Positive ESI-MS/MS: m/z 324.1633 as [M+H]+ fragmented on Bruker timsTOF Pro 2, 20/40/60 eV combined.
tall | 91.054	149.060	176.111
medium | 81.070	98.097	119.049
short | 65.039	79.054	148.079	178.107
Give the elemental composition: C17H25NO3S. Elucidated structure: CCS(=O)C1CCCCC1NC(C)c1ccc2c(c1)OCO2. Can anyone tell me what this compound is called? N-[1-(1,3-dioxaindan-5-yl)ethyl]-2-(ethanesulfinyl)cyclohexan-1-amine.
